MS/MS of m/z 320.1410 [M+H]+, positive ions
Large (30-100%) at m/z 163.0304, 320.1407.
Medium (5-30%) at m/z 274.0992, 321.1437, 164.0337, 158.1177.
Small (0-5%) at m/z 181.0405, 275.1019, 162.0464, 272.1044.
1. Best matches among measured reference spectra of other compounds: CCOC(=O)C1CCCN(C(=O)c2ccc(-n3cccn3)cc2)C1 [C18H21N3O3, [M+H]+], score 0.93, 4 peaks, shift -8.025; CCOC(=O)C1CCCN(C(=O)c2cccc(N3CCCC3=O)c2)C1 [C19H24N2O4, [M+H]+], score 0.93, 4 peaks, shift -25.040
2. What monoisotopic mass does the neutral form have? 319.1332
3. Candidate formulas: C11H21F4N3OS (-1.3 ppm), C16H18FN3O3 (+1.6 ppm), C16H18F5N (-6.9 ppm); 44 CHNOPSFCl formulas within 10 ppm
4. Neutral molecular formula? C16H18FN3O3
5. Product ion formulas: 274.0992 C14H13FN3O2+; 163.0304 C8H4FN2O+; 158.1177 C8H16NO2+
6. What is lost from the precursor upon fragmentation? C2H6O (ethanol) to 274.0992
7. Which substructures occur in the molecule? ester; amide; benzene ring; piperidine; imidazole; aryl fluoride
8. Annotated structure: CCOC(=O)C1CCCN(C(=O)c2c(F)ccc3[nH]cnc23)C1
9. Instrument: Bruker timsTOF Pro 2
10. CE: 20 eV
11. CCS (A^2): 171.2
